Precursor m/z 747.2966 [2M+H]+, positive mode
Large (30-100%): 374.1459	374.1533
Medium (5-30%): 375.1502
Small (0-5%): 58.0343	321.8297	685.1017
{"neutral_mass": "373.1460", "formula": "C19H23N3O3S", "fragments": "374.1533 C19H24N3O3S+", "instrument": "Bruker timsTOF Pro 2", "collision_energy": "20 eV", "ccs": "273.2"}
